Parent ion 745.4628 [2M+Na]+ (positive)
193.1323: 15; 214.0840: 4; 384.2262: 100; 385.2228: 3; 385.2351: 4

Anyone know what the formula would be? C20H31N3O3
Precursor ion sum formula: C40H62N6NaO6+
For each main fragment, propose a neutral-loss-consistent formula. 384.2262 C20H31N3NaO3+; 214.0840 C11H13NNaO2+; 193.1323 C9H18N2NaO+
2D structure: COc1ccc(C)cc1CCNC(=O)N1CCCC1CN1CCOCC1
Which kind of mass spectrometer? Bruker timsTOF Pro 2
Energy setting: stepped 20/40/60 eV
CCS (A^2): 273.6
